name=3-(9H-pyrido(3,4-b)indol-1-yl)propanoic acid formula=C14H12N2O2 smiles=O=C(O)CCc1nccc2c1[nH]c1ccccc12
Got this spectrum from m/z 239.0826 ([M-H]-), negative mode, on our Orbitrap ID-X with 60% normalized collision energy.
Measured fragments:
pico 180.0688 intens. 100.0 [C12H8N2-]
pico 193.0764 intens. 53.4 [C13H9N2-]
pico 195.0920 intens. 19.5 [C13H11N2-]
pico 212.0580 intens. 2.1
